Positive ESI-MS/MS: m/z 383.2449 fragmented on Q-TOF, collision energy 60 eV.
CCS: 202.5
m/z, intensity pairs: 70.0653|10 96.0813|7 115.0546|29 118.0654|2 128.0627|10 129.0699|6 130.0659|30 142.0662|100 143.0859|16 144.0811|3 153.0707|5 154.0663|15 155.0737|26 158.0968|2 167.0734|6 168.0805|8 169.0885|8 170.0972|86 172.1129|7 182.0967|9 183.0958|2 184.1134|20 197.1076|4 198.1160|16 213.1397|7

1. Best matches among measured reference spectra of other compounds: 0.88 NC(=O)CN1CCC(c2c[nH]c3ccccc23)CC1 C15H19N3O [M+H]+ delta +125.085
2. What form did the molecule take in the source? [M+H]+
3. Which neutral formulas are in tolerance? C22H30N4O2 (+2.0 ppm), C18H38O6S (-3.4 ppm), C20H29F3N4 (+8.4 ppm); 43 CHNOPSFCl formulas within 10 ppm
4. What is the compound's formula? C22H30N4O2
5. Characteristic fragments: 130.0659 = indolylmethyl (quinolinium)
6. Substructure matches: amide; tertiary amine; benzene ring; indole; piperidine
7. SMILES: c1cccc2c(C3CCN(CC(=O)N4CCCC(NC(C)=O)C4)CC3)c[nH]c12
8. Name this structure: N-(1-{2-[4-(1H-indol-3-yl)piperidin-1-yl]acetyl}piperidin-3-yl)acetamide
